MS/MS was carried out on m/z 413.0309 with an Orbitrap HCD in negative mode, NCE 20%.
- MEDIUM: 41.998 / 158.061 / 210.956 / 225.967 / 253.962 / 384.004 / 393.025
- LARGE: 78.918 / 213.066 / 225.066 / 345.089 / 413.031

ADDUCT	[M-H]-
FORMULA	C20H16BrFN2O2
SMILES	c1(C(=O)NC2CC2c2ccc(Br)c(F)c2)cn(C)c(=O)c2ccccc12
